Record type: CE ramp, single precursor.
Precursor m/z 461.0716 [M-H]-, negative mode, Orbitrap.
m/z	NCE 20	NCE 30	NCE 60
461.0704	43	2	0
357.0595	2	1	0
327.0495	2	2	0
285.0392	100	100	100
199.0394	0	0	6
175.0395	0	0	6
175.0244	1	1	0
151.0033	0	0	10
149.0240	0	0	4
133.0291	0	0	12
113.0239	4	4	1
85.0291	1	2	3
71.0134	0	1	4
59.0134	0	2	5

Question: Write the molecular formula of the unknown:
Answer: C21H18O12
Question: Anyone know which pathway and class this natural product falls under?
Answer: Shikimates and Phenylpropanoids; Flavonoids
Question: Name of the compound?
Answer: Luteolin-7-glucuronide
Question: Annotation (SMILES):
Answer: O=C(O)C1OC(Oc2cc(O)c3c(=O)cc(-c4ccc(O)c(O)c4)oc3c2)C(O)C(O)C1O
